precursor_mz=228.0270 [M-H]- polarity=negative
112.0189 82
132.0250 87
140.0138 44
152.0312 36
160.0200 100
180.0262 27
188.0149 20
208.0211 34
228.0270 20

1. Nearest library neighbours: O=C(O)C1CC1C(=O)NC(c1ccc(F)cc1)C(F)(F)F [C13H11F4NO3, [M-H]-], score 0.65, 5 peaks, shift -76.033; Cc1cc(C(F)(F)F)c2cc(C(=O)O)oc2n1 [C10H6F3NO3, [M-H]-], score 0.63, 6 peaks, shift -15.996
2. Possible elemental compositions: C8H11N3OS2 (-0.3 ppm), C13H5F2NO (+1.6 ppm), C8H3N7O2 (-2.4 ppm), C10H6F3NO2 (-3.4 ppm); 10 CHNOPSFCl formulas within 5 ppm
3. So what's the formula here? C10H6F3NO2
4. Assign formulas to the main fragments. 160.0200 C9H3FNO-; 140.0138 C9H2NO-; 112.0189 C8H2N-
5. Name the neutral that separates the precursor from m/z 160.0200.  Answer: CH2F2O
6. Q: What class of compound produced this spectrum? Phenylpropanoids and polyketides > Coumarins and derivatives
7. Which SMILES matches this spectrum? Nc1ccc2c(C(F)(F)F)cc(=O)oc2c1
8. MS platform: Orbitrap ID-X
9. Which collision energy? NCE 60
